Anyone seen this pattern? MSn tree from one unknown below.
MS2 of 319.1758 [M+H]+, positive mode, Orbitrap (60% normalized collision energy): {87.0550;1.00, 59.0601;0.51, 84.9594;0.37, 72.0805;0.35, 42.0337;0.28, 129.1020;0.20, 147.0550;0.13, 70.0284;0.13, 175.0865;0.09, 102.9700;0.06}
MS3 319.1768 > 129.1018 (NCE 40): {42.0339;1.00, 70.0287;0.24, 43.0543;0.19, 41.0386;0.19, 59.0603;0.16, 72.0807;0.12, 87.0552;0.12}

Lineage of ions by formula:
C16H23N4O3+ -(C10H10N2O2)-> C6H13N2O+
Question: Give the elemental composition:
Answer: C16H22N4O3
Question: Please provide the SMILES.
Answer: CCOc1ccc(-c2noc(CN(CC(N)=O)C(C)C)n2)cc1
